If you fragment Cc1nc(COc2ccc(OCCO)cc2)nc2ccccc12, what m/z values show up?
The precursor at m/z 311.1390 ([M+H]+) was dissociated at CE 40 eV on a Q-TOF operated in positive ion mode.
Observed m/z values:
short [below 5%]:
116.050	157.077 [C10H9N2+]	221.108 [C15H13N2+]
medium [5-30%]:
117.058	143.061 [C9H7N2+]	249.103 [C16H13N2O+]
tall [above 30% of base peak]:
158.084 [C10H10N2+]
Collision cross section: 181.3
